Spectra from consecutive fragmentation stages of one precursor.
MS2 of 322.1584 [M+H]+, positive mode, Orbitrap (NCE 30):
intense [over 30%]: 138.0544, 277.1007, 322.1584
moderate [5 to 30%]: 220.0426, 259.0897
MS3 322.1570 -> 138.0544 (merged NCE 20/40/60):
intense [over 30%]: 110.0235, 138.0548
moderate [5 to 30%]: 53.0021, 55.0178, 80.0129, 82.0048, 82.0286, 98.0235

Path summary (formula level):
C16H24N3O2S+ -(C9H16N2S)-> C7H8NO2+
Question: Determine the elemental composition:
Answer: C16H23N3O2S
Question: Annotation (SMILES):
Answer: Cc1ccc2c(c1)NC(=O)C(CC(=O)NCCCN(C)C)S2
